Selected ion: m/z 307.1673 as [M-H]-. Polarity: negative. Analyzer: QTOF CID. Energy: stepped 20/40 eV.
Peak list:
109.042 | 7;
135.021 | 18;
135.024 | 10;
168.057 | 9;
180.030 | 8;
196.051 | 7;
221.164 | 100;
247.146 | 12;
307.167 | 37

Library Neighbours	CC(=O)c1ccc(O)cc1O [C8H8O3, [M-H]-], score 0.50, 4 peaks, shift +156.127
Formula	C16H24N2O4
Fragments	247.146 C14H19N2O2-, 180.030 C8H6NO4-
Groups	amide, tertiary amine
Smiles	NC(=O)CN(CCC1CCCCC1)Cc1cc(=O)c(O)co1
